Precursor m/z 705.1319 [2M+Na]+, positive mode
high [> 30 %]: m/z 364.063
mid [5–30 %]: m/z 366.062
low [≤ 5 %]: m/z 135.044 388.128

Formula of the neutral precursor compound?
C18H15NO4S
Structure, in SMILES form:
O=S(=O)(NCc1cccc2c1OCO2)c1ccc2ccccc2c1
Instrument:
Bruker timsTOF Pro 2
Which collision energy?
20/40/60 eV combined
Collision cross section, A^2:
256.1
